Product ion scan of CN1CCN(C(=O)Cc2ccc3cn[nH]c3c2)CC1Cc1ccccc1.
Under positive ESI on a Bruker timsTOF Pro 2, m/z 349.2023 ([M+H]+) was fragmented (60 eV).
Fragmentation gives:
77.0407 3 [C6H5+]
78.0333 3 [C5H4N+]
91.0553 13 [C7H7+]
103.0544 9 [C8H7+]
104.0507 3
115.0557 13 [C9H7+]
117.0709 7 [C9H9+]
131.0616 100 [C8H7N2+]
134.0991 5 [C9H12N+]
144.0573 3 [C8H6N3+]
148.1142 3 [C10H14N+]
216.1151 9 [C12H14N3O+]
